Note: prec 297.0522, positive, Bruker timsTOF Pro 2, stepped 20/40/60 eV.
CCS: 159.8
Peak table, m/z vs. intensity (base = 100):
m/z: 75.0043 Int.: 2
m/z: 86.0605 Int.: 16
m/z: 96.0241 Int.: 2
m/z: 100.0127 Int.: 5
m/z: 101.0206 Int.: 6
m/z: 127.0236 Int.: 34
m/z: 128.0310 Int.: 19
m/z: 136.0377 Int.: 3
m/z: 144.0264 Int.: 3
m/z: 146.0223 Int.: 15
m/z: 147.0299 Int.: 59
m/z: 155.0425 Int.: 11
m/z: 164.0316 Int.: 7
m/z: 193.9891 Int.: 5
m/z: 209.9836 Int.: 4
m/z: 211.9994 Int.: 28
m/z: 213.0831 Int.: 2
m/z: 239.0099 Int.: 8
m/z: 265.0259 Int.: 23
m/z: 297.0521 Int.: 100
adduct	[M+H]+
formula	C10H11F3N2O3S
smiles	COC1CN(S(=O)(=O)c2ccc(C(F)(F)F)nc2)C1
